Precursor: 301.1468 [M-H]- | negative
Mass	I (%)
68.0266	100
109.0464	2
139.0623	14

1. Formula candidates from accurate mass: C12H24F2O6 (-0.1 ppm), C16H19FN4O (-0.7 ppm), C8H23FN6O3S (+1.5 ppm), C15H23FO5 (+3.7 ppm), C15H24ClFN2O (-6.8 ppm); 25 CHNOPSFCl formulas within 10 ppm
2. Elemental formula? C16H19FN4O
3. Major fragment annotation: 139.0623 C5H7N4O-; 68.0266 C2H2N3-
4. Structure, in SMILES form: CC1CCc2c(F)cccc2C1NC(=O)CCn1cncn1
5. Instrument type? Bruker timsTOF Pro 2
6. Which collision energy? 40 eV
7. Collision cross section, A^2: 170.3
